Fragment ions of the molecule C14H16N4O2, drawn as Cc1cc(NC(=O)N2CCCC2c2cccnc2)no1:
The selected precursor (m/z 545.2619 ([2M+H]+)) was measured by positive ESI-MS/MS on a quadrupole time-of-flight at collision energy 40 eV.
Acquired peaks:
strong (>30%): 273.135
medium (5-30%): 132.082 149.109 175.090
weak (<5%): 149.103 175.078
